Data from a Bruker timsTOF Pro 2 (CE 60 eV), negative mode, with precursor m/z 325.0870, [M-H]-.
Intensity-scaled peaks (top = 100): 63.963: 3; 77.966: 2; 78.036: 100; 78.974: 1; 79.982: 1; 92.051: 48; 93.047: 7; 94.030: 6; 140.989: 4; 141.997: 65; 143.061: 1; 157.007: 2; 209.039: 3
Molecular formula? C14H18N2O5S. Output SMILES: C=CCC1(NS(=O)(=O)c2ccc(C(=O)O)nc2)CCOCC1.
